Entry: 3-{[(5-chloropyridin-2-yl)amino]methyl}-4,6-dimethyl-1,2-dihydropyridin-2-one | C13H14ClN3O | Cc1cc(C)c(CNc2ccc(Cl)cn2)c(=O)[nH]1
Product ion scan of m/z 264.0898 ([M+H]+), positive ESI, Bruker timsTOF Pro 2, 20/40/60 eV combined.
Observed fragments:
136.076[100%],108.081[18%],107.073[4%],93.058[15%],92.050[3%],80.050[2%]
Collision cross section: 156.3
